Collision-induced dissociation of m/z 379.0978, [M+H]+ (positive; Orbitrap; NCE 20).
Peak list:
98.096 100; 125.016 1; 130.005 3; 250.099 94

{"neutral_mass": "378.0902", "precursor_ion": "C19H21Cl2N2O2+", "formula": "C19H20Cl2N2O2", "rdbe": "10", "smiles": "O=C(Cc1ccccc1Cl)N1CCC(COc2ccncc2Cl)CC1"}
